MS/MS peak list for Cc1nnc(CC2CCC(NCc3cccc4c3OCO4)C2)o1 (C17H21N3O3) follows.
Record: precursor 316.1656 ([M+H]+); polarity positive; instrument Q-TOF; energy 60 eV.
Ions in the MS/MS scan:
strong (>30%): 77.039 [C6H5+] 79.054 [C6H7+] 105.034 [C7H5O+] 135.044 [C8H7O2+]
weak (<5%): 93.034 [C6H5O+]
CCS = 168.7
